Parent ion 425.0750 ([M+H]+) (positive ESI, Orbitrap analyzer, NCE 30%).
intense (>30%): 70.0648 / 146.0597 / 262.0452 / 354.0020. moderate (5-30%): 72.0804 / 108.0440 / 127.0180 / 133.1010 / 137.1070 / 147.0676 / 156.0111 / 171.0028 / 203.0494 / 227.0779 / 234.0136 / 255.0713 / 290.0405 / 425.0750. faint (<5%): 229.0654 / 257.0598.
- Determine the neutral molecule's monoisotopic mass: 424.0682
- What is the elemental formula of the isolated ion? C19H22ClN2O3S2+
- Assign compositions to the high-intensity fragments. 354.0020 C15H13ClNO3S2+; 290.0405 C15H13ClNOS+; 262.0452 C14H13ClNS+; 171.0028 C8H8ClS+; 146.0597 C9H8NO+; 127.0180 C9H3O+; 72.0804 C4H10N+; 70.0648 C4H8N+
- Which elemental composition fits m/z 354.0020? C15H13ClNO3S2+
- Which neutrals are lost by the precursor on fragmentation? C4H9N (pyrrolidine) to 354.0020
- List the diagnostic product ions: 70.0648 = pyrrolinium (proline/pyrrolidine immonium)
- Molecular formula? C19H21ClN2O3S2
- Calc. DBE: 10
- Which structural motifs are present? amide; sulfonamide; thioether; benzene ring; pyrrolidine; aryl chloride
- Tentative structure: CC(Sc1ccc(Cl)cc1)C(=O)Nc1ccc(S(=O)(=O)N2CCCC2)cc1
